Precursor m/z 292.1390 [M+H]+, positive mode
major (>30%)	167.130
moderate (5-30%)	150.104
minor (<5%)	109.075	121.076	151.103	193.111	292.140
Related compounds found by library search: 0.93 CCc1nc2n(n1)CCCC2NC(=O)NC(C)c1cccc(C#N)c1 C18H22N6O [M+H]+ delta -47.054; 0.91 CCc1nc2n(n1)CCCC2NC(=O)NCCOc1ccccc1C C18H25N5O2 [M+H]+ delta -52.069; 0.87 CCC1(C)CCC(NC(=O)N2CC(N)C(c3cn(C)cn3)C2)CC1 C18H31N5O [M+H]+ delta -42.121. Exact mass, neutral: 291.1307. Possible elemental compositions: C9H21F3N3O2P (-2.1 ppm), C11H16F3N5O (+3.5 ppm), C13H22FNO3S (+4.4 ppm), C10H18FN5O4 (-8.8 ppm); 17 CHNOPSFCl formulas within 10 ppm. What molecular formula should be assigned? C11H16F3N5O. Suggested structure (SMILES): C(=O)(NCC(F)(F)F)N1CC(N)C(c2cn(C)cn2)C1. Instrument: Bruker timsTOF Pro 2. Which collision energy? 20 eV.
